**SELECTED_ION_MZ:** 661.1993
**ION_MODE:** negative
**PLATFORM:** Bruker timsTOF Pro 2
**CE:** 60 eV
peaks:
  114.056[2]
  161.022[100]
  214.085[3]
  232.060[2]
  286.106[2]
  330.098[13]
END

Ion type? [2M-H]-. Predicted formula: C15H16F3NO4. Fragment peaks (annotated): 161.022 C7H4F3O-. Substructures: carboxylic acid, amide, benzene ring, pyrrolidine, trifluoromethyl. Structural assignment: CC(Oc1ccccc1C(F)(F)F)C(=O)N1CCC(C(=O)O)C1.
